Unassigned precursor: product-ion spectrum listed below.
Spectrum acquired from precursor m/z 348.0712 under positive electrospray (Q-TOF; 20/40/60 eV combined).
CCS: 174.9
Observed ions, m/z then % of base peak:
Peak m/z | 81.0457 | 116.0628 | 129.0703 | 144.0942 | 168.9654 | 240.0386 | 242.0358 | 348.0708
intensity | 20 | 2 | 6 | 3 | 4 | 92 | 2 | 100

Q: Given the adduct [M+H]+, what is the neutral mass? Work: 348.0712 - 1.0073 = 347.0639 Da.
The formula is C16H18BrN3O (+1.7 ppm, RDBE 9).
Proposed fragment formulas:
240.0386 C11H15BrN+, loss of C5H4N2O
168.9654 C7H6Br+, loss of C9H13N3O
144.0942 C11H12+, loss of C5H7BrN3O
129.0703 C10H9+, loss of C6H10BrN3O
81.0457 C4H5N2+, loss of C12H14BrNO
Compound: O=C(Cc1ccn[nH]1)N1CCC(c2ccccc2Br)CC1; Formula: C16H18BrN3O
